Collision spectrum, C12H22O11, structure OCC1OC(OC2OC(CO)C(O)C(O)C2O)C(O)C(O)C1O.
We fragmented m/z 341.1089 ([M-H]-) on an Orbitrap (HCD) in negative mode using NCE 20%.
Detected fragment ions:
Mz: [89.0238, 119.0345, 179.0550, 341.1078]
abundance: [99, 88, 100, 77]
label: ["C3H5O3-", "C4H7O4-", "C6H11O6-", "C12H21O11-"]
